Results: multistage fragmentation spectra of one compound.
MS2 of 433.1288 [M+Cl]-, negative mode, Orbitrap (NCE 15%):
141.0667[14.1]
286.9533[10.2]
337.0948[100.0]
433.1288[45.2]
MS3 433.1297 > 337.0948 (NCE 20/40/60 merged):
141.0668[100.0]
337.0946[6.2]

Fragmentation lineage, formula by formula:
C19H27Cl2N2O5- -(C3H9ClO)-> C16H18ClN2O4-
Which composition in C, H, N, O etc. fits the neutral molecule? C19H27ClN2O5. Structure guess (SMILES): COC(=O)CC(NC(=O)C(NC(=O)OC(C)C)C(C)C)c1ccc(Cl)cc1. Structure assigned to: (S,S)-Valifenalate.
